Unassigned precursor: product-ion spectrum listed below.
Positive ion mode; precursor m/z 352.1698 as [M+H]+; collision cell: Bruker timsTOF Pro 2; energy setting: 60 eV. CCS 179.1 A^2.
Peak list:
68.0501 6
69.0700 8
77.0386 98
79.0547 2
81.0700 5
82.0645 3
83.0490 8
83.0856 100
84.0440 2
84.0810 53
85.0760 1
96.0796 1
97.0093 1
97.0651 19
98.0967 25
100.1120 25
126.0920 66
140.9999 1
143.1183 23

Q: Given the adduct [M+H]+, what is the neutral mass? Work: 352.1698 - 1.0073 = 351.1625 Da.
Elemental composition C17H25N3O3S (+2.5 ppm, RDBE 7), picked from 49 formulas within 10 ppm.
My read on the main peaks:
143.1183 C7H15N2O+, loss of C10H11NO2S
126.0920 C7H12NO+, loss of C10H14N2O2S
100.1120 C6H14N+, loss of C11H12N2O3S
98.0967 C6H12N+, loss of C11H14N2O3S
84.0810 C5H10N+, loss of C12H16N2O3S; tetrahydropyridinium (piperidine type)
83.0856 C6H11+, loss of C11H15N3O3S
77.0386 C6H5+, loss of C11H21N3O3S; phenyl
Substructure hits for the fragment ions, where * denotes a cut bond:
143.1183 *N(*)C(=O)N1CCC(C)CC1
126.0920 *C(=O)N1CCC(C)CC1
100.1120 *N1CCC(C)CC1
98.0967 *N1CCC(C)CC1
Spectrum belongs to 1-(benzenesulfonyl)-4-(4-methylpiperidine-1-carbonyl)piperazine (C17H25N3O3S); structure given as CC1CCN(C(=O)N2CCN(S(=O)(=O)c3ccccc3)CC2)CC1.
